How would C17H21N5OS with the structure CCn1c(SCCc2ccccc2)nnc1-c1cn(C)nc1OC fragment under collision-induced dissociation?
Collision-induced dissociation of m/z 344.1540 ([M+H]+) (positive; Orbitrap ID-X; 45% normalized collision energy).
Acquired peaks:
30-100%: m/z 105.0695	212.0600	240.0914
5-30%: m/z 100.0754	138.0657	344.1546
0-5%: m/z 106.0651	134.0598	197.0363	202.1229	225.0677
